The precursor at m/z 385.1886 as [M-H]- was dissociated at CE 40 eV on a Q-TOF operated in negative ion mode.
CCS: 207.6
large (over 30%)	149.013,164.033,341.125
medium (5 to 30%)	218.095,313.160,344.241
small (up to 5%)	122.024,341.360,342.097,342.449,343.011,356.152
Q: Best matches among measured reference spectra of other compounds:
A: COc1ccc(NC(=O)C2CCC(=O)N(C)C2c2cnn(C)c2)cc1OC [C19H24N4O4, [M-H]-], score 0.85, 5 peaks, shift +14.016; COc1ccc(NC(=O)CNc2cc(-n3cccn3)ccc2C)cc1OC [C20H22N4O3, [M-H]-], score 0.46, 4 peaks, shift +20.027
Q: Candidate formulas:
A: C12H28ClFN8O3 (+0.5 ppm), C20H26N4O4 (+1.2 ppm), C20H26F4N2O (-5.8 ppm), C13H31N4O7P (+7.4 ppm), C18H33F3OS2 (+8.8 ppm); 77 CHNOPSFCl formulas within 10 ppm
Q: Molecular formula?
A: C20H26N4O4
Q: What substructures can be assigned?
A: amide, lactam, methoxy, benzene ring, pyrazole
Q: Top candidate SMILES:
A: CCOc1ccc(NC(=O)C2CCC(=O)N(C)C2c2cnn(C)c2)cc1OC
Q: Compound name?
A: N-(4-ethoxy-3-methoxyphenyl)-1-methyl-2-(1-methyl-1H-pyrazol-4-yl)-6-oxopiperidine-3-carboxamide
